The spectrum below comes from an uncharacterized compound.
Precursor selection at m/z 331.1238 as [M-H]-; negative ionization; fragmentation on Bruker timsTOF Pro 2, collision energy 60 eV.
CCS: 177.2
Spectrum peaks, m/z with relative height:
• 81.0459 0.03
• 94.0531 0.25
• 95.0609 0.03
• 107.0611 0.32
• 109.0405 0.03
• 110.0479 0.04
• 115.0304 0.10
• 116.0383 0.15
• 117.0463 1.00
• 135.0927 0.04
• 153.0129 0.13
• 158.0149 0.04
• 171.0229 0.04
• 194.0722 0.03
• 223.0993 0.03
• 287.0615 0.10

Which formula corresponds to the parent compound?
C16H20N4O2S
Structural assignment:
Cc1nn(CC(C)C)c(C)c1S(=O)(=O)Nc1ccccc1C#N
Molecule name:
N-(2-cyanophenyl)-3,5-dimethyl-1-(2-methylpropyl)-1H-pyrazole-4-sulfonamide
